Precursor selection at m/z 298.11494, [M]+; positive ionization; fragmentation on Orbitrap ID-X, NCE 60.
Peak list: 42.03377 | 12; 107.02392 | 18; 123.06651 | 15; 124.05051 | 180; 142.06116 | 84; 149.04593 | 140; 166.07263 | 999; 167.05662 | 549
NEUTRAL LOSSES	C5H8O4 (an anhydropentose) to 166.07263
FORMULA	C11H16N5O5+
SMILES	n1c(N)[nH]c2c(c1=O)n(C)c[n+]2C1OC(CO)C(O)C1O
